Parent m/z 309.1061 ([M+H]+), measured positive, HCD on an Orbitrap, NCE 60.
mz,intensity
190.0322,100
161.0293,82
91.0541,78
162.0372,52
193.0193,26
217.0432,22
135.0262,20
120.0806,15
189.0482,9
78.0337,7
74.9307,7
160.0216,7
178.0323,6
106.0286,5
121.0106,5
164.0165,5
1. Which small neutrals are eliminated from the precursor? C7H8 (toluene) to 217.0432
2. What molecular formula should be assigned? C18H16N2OS
3. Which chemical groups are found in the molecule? amide; benzene ring; pyridine; thiophene
4. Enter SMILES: CN(Cc1ccccc1)C(=O)c1ccc(-c2cccs2)nc1
5. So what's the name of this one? N-BENZYL-N-METHYL-6-(THIOPHEN-2-YL)PYRIDINE-3-CARBOXAMIDE
